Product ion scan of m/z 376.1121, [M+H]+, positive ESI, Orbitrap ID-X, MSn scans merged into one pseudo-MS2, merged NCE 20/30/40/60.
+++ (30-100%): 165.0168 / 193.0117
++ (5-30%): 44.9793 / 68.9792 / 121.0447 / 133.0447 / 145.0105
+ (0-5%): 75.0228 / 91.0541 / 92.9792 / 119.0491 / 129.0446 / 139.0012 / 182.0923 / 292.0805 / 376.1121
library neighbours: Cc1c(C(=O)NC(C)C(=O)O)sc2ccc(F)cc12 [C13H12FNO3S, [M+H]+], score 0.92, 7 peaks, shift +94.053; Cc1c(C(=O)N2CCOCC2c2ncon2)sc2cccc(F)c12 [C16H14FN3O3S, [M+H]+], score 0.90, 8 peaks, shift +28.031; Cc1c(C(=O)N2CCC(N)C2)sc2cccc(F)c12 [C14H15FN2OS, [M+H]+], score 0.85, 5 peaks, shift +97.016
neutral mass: 375.1053
formula: C18H18FN3O3S
smiles: COC1CC(c2nnc(C)o2)N(C(=O)c2sc3ccc(F)cc3c2C)C1
